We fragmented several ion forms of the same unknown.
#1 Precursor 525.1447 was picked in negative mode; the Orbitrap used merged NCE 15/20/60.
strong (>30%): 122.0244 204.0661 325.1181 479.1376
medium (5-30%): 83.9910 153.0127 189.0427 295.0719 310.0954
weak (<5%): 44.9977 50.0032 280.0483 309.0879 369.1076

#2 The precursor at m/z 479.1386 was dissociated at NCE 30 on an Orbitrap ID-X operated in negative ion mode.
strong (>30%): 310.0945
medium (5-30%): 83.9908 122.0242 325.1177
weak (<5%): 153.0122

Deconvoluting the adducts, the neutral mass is 480.1465 from 525.1447 as [M+HCOO]-, 480.1459 from 479.1386 as [M-H]-.
1. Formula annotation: C24H24N4O5S
2. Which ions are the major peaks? from the [M+HCOO]- precursor, 479.1376 C24H23N4O5S-; 309.0879 C17H13N2O4-; 153.0127 C6H5N2OS-; 83.9910 C3H2NS-
3. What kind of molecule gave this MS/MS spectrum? Organic oxygen compounds > Organooxygen compounds > Ethers
4. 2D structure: N(C(=O)NC(C)c1nccs1)c1ccc(Oc2ccnc3cc(OC)c(OC)cc23)cc1OC
